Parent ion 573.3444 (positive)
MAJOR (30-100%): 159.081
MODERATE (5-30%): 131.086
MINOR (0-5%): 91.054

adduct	[2M+H]+
neutral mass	286.1681
formula	C17H22N2O2
fragments	159.081 C11H11O+, 131.086 C10H11+
rdbe	8
groups	amide; lactam; benzene ring
smiles	CC1(CNC(=O)c2cccc3c2CCCC3)CCC(=O)N1
instrument	Bruker timsTOF Pro 2
collision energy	60 eV
ccs	234.4
